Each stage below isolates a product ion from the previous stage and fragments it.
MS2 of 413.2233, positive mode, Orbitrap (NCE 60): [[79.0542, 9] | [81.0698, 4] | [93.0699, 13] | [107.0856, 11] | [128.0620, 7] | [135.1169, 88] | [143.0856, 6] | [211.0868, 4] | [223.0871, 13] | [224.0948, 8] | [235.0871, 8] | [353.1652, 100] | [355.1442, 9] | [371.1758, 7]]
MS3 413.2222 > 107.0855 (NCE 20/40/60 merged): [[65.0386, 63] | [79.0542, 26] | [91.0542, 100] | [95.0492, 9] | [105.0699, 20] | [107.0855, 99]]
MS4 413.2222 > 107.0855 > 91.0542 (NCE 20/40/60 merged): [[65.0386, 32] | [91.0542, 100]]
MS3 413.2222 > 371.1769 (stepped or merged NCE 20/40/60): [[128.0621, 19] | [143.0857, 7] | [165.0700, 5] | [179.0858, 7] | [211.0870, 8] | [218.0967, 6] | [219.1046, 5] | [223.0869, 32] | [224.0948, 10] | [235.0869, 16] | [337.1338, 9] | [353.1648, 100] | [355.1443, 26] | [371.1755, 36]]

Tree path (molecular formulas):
C27H29N2O2+ -(C19H18N2O2)-> C8H11+ -(CH4)-> C7H7+
C27H29N2O2+ -(C3H6)-> C24H23N2O2+
Adduct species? [M+H]+
Best-fit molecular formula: C27H28N2O2
Structure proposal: CC(C)Oc1ccc(-n2cnc3cc(C=Cc4ccc(C(C)(C)O)cc4)ccc32)cc1
What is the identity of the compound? (E)-LHF-535
